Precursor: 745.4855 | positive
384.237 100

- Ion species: [2M+Na]+
- What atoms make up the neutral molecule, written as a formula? C19H31N5O2
- MS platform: Bruker timsTOF Pro 2
- Collision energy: 40 eV
- Collision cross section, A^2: 290.5
